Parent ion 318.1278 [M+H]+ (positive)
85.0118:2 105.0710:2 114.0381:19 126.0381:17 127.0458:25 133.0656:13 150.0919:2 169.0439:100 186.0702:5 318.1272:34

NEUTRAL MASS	317.1198
CANDIDATE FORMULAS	C9H19N9S2 (+0.1 ppm), C13H20FN3O3S (-1.3 ppm), C16H19N3O2S (+2.3 ppm), C14H21FNO4P (+4.1 ppm); 50 CHNOPSFCl formulas within 10 ppm
FORMULA	C16H19N3O2S
FRAGMENTS	169.0439 C7H9N2OS+; 133.0656 C9H9O+; 127.0458 C6H9NS+; 126.0381 C6H8NS+; 114.0381 C5H8NS+
RDBE	9
SMILES	Cc1nc(C)c(CNC(=O)NC2c3ccccc3CC2O)s1
NAME	3-[(2,4-dimethyl-1,3-thiazol-5-yl)methyl]-1-[(1S,2R)-2-hydroxy-2,3-dihydro-1H-inden-1-yl]urea
INSTRUMENT	Bruker timsTOF Pro 2
COLLISION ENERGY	stepped 20/40/60 eV
CCS	180.0
